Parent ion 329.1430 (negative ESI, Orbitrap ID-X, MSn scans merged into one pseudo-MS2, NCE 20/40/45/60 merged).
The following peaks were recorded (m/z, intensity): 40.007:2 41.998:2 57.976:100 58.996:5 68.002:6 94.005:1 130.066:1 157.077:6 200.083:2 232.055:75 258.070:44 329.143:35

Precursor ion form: [M-H]-. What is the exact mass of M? 330.1514. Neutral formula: C17H22N4OS. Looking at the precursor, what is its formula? C17H21N4OS-. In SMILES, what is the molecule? Cc1ccccc1Cc1n[nH]c(SCCN2CCCC2)nc1=O.
